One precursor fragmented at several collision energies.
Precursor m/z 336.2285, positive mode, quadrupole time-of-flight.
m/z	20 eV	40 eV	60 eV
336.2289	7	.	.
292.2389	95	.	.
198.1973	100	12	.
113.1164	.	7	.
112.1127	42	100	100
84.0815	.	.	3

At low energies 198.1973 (C11H24N3+) dominates the spectrum; 112.1127 (C7H14N+) does so at high energies.
1. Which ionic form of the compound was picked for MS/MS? [M+H]+
2. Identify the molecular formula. C18H29N3O3
3. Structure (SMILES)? CN1CCCCC1CN1CCN(C(=O)C2(C(=O)O)CC=CC2)CC1
